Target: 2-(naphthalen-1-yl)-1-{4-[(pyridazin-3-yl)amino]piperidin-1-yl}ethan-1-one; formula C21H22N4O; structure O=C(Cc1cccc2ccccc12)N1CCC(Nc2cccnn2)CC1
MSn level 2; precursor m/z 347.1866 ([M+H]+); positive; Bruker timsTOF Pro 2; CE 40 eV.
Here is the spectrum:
1) "82.065","5" "C5H8N+"
2) "84.081","31" "C5H10N+"
3) "96.056","28" "C4H6N3+"
4) "115.054","4"
5) "141.070","100" "C11H9+"
6) "162.103","11" "C9H12N3+"
7) "179.130","18" "C9H15N4+"
8) "182.097","3" "C13H12N+"
Ion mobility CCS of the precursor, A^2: 174.5
